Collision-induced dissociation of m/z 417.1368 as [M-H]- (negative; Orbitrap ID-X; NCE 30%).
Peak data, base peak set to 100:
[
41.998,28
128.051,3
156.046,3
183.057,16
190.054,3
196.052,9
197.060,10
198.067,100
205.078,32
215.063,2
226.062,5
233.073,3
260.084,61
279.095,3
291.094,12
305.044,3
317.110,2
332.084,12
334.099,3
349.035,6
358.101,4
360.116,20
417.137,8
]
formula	C23H19FN4O3
smiles	C#CCNC(=O)c1cccc(-c2noc(C3CC(=O)N(C)C3c3ccc(F)cc3)n2)c1
